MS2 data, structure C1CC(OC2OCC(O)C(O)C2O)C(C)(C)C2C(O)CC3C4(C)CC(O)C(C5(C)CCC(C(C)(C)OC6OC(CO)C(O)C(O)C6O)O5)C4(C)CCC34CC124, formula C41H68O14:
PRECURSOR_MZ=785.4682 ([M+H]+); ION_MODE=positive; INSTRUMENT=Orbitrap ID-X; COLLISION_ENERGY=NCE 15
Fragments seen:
weak (up to 5%)	141.1270 [C9H17O+]
medium (5 to 30%)	125.0956 [C8H13O+] 305.1593 [C14H25O7+] 419.3308 [C30H43O+] 455.3519 [C30H47O3+] 473.3618 [C30H49O4+]
strong (over 30%)	143.1062 [C8H15O2+] 437.3412 [C30H45O2+]
